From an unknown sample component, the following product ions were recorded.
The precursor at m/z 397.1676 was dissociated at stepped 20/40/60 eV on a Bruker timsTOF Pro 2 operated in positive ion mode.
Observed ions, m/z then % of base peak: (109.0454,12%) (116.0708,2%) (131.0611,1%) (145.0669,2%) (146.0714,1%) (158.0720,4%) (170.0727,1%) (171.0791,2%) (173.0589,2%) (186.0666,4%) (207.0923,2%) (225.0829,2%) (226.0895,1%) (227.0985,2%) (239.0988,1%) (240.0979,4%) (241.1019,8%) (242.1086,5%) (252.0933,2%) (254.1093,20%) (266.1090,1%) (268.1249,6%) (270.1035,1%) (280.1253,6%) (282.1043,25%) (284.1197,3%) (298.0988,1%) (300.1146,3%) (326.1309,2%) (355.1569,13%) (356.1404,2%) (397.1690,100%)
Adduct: [M+H]+
Neutral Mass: 396.1598
Fragments: 355.1569 C19H20FN4O2+; 282.1043 C16H13FN3O+; 254.1093 C15H13FN3+
Diagnostic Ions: 109.0454 = fluorobenzyl
Formula: C21H21FN4O3
Groups: amide, benzene ring, imidazole, aryl fluoride
Smiles: CC(=O)N1CC(OCC(=O)Nc2ccc3[nH]c(Cc4ccccc4F)nc3c2)C1
